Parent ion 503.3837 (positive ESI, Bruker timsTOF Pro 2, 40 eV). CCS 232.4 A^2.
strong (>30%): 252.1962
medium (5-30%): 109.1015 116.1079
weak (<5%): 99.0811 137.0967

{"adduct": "[2M+H]+", "formula": "C15H25NO2", "fragments": "252.1962 C15H26NO2+; 137.0967 C9H13O+; 116.1079 C6H14NO+; 109.1015 C8H13+", "smiles": "O=C(NC1CCCOCC1)C1CC2CCC1CC2"}
